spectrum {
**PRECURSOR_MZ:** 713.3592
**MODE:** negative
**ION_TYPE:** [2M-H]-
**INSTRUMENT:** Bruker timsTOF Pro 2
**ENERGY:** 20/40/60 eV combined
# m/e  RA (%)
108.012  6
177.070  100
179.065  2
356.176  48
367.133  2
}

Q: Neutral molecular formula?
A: C15H27N5O3S
Q: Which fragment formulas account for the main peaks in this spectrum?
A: 356.176 C15H26N5O3S-, 177.070 C6H13N2O2S-, 108.012 C2H6NO2S-
Q: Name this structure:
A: N-(1-butyl-5-methyl-1H-pyrazol-4-yl)-3-(ethylsulfamoyl)pyrrolidine-1-carboxamide
Q: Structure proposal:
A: CCCCn1ncc(NC(=O)N2CCC(S(=O)(=O)NCC)C2)c1C
